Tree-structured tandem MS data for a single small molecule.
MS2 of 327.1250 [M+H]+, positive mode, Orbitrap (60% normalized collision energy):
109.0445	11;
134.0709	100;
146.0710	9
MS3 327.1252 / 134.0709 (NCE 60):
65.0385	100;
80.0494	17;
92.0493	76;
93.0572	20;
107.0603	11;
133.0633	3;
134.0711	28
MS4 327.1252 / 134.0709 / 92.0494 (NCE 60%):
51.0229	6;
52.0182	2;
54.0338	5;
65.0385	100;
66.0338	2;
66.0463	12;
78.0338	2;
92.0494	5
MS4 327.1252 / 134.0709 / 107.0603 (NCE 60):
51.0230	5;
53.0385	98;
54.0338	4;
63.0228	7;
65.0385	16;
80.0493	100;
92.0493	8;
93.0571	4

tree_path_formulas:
C17H16FN4O2+, minus C10H8FNO2 gives C7H8N3+, minus CH2N2 gives C6H6N+
C17H16FN4O2+, minus C10H8FNO2 gives C7H8N3+, minus CHN gives C6H7N2+
1. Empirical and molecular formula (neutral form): C17H15FN4O2
2. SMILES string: O=C(Cc1ccccc1F)NCC(=O)Nc1nc2ccccc2[nH]1
3. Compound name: N-{[(1H-1,3-BENZODIAZOL-2-YL)CARBAMOYL]METHYL}-2-(2-FLUOROPHENYL)ACETAMIDE
